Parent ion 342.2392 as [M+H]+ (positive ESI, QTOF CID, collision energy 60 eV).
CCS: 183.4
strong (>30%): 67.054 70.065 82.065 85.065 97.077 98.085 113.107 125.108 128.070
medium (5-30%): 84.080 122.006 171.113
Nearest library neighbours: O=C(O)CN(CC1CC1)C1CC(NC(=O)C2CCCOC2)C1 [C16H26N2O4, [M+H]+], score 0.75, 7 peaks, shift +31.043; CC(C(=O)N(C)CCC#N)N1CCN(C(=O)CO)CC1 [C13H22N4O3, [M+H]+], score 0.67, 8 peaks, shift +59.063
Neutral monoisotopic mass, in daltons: 341.2315
Molecular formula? C17H31N3O4
Parent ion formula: C17H32N3O4+
Which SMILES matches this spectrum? CC(C)NC(=O)C(C)N1CCN(C(=O)COCC2CCCO2)CC1
